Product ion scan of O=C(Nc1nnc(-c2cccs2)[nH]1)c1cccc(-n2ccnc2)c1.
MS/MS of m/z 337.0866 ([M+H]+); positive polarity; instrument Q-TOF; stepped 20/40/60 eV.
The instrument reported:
short (up to 5%): 89.039 [C7H5+], 199.074
medium (5 to 30%): 116.050, 144.068 [C9H8N2+], 170.072 [C10H8N3+], 171.056 [C10H7N2O+], 319.076 [C16H11N6S+]
tall (over 30%): 143.061 [C9H7N2+], 213.077, 337.088 [C16H13N6OS+]
Ion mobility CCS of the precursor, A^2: 189.4
